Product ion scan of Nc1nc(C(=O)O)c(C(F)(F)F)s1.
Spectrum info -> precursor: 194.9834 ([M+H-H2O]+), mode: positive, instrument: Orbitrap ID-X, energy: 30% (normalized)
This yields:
112.9666	24
139.9778	28
166.9888	100	C4H2F3N2S+
194.9836	7	C5H2F3N2OS+
